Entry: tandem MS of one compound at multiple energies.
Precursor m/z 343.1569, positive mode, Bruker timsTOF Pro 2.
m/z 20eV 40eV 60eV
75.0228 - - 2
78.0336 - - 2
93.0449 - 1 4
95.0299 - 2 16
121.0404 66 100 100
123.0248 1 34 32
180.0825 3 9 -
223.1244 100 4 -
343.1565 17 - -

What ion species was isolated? [M+H]+. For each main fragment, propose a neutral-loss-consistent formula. 223.1244 C12H16FN2O+; 123.0248 C7H4FO+; 95.0299 C6H4F+. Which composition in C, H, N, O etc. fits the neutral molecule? C18H19FN4O2. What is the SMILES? O=C(Nc1ccncc1)N1CCCN(C(=O)c2ccc(F)cc2)CC1.
